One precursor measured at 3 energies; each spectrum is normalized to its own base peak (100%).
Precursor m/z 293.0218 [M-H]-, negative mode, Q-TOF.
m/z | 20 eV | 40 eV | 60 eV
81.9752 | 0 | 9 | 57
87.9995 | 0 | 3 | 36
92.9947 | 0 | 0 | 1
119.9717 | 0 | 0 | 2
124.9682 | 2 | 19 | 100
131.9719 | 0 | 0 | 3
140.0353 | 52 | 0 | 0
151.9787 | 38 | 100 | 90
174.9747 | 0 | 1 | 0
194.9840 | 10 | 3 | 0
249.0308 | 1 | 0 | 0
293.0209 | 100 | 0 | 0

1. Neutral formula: C10H9F3N2O3S
2. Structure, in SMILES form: O=C(NCC1(C(=O)O)CC1)c1ncsc1C(F)(F)F
3. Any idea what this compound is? 1-({[5-(trifluoromethyl)-1,3-thiazol-4-yl]formamido}methyl)cyclopropane-1-carboxylic acid
